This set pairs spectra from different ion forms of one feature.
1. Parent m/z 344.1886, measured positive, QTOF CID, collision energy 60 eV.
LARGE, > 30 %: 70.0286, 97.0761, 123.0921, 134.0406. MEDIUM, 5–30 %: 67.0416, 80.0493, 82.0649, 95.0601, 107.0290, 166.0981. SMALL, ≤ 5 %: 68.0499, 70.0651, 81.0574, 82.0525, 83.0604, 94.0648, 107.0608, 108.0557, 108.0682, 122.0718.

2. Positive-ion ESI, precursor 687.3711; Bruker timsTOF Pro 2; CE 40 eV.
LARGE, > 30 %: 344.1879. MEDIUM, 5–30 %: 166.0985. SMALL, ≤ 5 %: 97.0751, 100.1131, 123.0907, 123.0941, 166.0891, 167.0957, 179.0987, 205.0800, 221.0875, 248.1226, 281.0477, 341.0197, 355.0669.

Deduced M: 343.1813 from 344.1886 as [M+H]+; 343.1819 from 687.3711 as [2M+H]+.
{"formula": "C18H22FN5O", "fragments": "from the [M+H]+ precursor, 166.0981 C8H12N3O+, 134.0406 C8H5FN+, 123.0921 C7H11N2+, 97.0761 C5H9N2+, 70.0286 C3H4NO+", "name": "1-[(4-cyano-2-fluorophenyl)methyl]-3-[1-(1,5-dimethyl-1H-pyrazol-4-yl)ethyl]-1-ethylurea", "smiles": "CCN(Cc1ccc(C#N)cc1F)C(=O)NC(C)c1cnn(C)c1C"}
